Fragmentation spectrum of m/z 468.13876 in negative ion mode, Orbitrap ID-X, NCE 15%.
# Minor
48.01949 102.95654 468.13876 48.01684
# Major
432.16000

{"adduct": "[M+Cl]-", "candidate_formulas": "C17H26F2N5O4P (+0.7 ppm), C23H29Cl2N3O (+1.4 ppm), C21H28ClN5OS (-2.2 ppm), C13H29ClFN7O4S (+4.5 ppm), C18H29ClFN5O2S (-4.8 ppm); 79 CHNOPSFCl formulas within 5 ppm", "formula": "C23H29Cl2N3O", "smiles": "CCCCN1CCC(N(Cc2ccccc2)C(=O)Nc2ccc(Cl)c(Cl)c2)CC1", "name": "NAcM-OPT"}
